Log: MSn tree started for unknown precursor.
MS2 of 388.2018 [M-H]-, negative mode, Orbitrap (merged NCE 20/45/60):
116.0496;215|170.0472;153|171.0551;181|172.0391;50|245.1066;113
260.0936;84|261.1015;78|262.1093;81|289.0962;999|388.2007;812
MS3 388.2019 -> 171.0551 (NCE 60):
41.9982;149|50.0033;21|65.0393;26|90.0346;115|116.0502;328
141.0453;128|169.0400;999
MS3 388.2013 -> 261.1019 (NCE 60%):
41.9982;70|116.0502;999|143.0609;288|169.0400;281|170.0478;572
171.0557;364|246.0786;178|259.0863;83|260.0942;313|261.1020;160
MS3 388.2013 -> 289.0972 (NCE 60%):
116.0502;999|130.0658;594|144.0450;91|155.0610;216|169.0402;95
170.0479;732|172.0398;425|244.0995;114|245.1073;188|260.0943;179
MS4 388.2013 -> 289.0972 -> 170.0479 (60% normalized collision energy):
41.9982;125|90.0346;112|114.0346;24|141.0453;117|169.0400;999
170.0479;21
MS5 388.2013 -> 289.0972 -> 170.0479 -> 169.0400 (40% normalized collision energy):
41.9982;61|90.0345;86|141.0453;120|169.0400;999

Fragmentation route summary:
C24H26N3O2- -(C14H19NO)-> C10H7N2O-
C24H26N3O2- -(C7H13NO)-> C17H13N2O-
C24H26N3O2- -(C6H13N)-> C18H13N2O2- -(C8H7O)-> C10H6N2O- -(H)-> C10H5N2O-
- Write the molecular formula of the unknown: C24H27N3O2
- Give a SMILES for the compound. N1(C(=O)c2[nH]c3ccc(C)cc3c2NC(=O)c2cccc(C)c2)CCC(C)CC1
